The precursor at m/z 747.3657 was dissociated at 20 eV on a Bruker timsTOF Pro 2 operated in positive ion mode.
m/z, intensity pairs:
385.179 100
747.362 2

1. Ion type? [2M+Na]+
2. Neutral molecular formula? C17H26N6OS
